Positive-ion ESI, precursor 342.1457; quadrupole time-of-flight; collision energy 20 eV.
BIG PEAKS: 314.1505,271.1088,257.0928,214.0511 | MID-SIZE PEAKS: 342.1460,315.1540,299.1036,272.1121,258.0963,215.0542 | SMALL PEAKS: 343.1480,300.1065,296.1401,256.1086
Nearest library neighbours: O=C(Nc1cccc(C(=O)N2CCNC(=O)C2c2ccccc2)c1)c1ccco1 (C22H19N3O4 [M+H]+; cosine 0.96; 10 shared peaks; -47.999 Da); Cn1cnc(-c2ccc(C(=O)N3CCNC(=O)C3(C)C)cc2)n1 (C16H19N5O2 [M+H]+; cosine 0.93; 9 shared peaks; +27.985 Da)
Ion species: [M+H]+
Best-fit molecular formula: C18H19N3O4
RDBE: 11
Structural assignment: CC1(C)C(=O)NCCN1C(=O)c1cccc(NC(=O)c2ccco2)c1
